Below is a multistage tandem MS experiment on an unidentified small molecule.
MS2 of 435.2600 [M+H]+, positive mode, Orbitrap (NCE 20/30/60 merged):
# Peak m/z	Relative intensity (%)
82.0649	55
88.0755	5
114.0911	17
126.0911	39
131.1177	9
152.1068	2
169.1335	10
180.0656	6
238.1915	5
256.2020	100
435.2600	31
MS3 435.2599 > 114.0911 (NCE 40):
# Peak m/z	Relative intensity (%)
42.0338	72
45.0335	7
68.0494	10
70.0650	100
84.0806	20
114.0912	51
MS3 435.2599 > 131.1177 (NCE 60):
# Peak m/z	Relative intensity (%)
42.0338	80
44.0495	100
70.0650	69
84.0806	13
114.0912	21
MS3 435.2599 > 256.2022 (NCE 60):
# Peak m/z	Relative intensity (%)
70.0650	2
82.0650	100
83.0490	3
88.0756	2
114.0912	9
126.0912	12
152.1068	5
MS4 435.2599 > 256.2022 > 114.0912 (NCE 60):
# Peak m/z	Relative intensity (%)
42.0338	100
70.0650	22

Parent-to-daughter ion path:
C22H35N4O5+ -(C16H23N3O4)-> C6H12NO+
C22H35N4O5+ -(C16H20N2O4)-> C6H15N2O+
C22H35N4O5+ -(C9H9NO3)-> C13H26N3O2+ -(C7H14N2O)-> C6H12NO+
Formula	C22H34N4O5
Smiles	COC(=O)c1c(C)[nH]c(C(=O)N2CCC(CC(=O)NCCN3CCOCC3)CC2)c1C
